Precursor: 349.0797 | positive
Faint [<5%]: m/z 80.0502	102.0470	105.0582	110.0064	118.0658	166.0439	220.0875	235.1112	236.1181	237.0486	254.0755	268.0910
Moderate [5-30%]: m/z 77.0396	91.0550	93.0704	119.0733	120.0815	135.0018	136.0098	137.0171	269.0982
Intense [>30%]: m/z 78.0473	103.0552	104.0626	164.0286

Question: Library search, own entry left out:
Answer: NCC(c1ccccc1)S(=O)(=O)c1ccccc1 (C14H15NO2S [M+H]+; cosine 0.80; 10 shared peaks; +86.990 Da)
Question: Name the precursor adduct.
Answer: [M+H]+
Question: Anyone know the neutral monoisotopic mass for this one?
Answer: 348.0715
Question: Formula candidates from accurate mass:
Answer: C15H16N4O2S2 (+2.7 ppm), C11H12F3N6O2P (+3.7 ppm), C25H10F2 (-7.6 ppm); 119 CHNOPSFCl formulas within 10 ppm
Question: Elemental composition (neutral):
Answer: C15H16N4O2S2
Question: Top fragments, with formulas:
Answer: 164.0286 C7H6N3S+; 104.0626 C8H8+; 103.0552 C8H7+
Question: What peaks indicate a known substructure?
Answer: 91.0550 = benzyl/tropylium, 77.0396 = phenyl
Question: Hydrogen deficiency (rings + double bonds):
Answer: 10
Question: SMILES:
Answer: CN(Cc1cccc(CS(N)(=O)=O)c1)c1ncnc2ccsc12
Question: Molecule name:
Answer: (3-{[methyl({thieno[3,2-d]pyrimidin-4-yl})amino]methyl}phenyl)methanesulfonamide
Question: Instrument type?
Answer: Bruker timsTOF Pro 2
Question: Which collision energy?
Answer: 60 eV
Question: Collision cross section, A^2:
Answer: 169.8
